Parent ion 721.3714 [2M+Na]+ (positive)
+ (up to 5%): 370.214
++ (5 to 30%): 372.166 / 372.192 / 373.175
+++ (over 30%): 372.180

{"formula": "C20H23N5O", "rdbe": "12", "instrument": "Bruker timsTOF Pro 2", "collision_energy": "20 eV", "ccs": "268.9"}
